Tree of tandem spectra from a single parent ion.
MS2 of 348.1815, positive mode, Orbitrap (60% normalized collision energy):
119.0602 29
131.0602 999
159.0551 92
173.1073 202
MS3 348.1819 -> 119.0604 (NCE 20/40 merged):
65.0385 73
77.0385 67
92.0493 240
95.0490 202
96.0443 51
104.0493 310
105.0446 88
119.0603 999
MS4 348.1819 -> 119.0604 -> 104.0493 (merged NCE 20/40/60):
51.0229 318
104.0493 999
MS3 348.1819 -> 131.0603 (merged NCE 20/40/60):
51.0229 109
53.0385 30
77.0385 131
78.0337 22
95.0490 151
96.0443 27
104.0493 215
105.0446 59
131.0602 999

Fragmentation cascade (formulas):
C20H22N5O+ -(C13H15N3O)-> C7H7N2+ -(HN)-> C7H6N+
C20H22N5O+ -(C12H15N3O)-> C8H7N2+
adduct: [M+H]+
formula: C20H21N5O
smiles: CC(C)n1cnc2cc(CNC(=O)c3nn(C)c4ccccc34)ccc21
name: 1-METHYL-N-{[1-(PROPAN-2-YL)-1H-1,3-BENZODIAZOL-5-YL]METHYL}-1H-INDAZOLE-3-CARBOXAMIDE
